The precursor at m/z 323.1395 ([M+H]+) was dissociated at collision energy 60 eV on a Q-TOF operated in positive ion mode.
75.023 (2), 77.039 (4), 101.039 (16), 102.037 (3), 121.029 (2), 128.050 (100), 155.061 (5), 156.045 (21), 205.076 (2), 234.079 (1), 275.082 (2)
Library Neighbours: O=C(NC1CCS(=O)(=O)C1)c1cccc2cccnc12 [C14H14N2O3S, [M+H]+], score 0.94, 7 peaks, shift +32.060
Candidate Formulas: C19H18N2O3 (+1.5 ppm), C9H16F2N8O3 (+2.7 ppm), C7H18F4N8S (+3.4 ppm), C12H15FN8O2 (+6.3 ppm); 48 CHNOPSFCl formulas within 10 ppm
Formula: C19H18N2O3
Rdbe: 12
Smiles: CCOc1ccc(NC(=O)c2cccc3cccnc23)cc1OC
